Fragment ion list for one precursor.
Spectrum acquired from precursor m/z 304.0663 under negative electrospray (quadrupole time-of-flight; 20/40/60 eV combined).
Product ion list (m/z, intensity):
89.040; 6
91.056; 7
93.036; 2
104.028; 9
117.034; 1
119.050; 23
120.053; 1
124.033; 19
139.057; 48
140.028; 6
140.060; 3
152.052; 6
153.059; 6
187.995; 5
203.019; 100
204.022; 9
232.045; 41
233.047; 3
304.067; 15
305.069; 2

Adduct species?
[M-H]-
Elemental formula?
C12H16FNO5S
Translate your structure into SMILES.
COc1ccc(S(=O)(=O)N(C)C(C)C(=O)O)c(C)c1F
